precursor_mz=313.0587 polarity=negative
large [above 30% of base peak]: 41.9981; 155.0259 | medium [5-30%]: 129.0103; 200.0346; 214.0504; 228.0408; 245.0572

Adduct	[M-H]-
Formula	C14H10N4O5
Fragments	129.0103 C7HN2O-; 41.9981 CNO-
Diagnostic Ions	41.9981 = cyanate
Groups	imide, nitro, urea, benzene ring, furan
Name	dantrolene
Smiles	O=C1CN(N=Cc2ccc(-c3ccc([N+](=O)[O-])cc3)o2)C(=O)N1
Instrument	Orbitrap ID-X
Collision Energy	NCE 30%
